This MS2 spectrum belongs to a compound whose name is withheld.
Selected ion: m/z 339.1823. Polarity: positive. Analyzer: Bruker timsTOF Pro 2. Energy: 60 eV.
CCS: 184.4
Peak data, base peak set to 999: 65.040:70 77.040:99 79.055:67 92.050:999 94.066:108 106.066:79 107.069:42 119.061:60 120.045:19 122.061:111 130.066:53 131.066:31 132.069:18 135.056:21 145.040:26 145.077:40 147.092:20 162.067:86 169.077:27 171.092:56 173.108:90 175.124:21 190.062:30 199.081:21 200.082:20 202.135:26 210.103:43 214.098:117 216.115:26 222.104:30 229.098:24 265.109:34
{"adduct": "[M+H]+", "formula": "C19H22N4O2", "rdbe": "11", "smiles": "c1(NC(=O)c2cccc(C)n2)cc(C(N)=O)ccc1N1CCCCC1"}
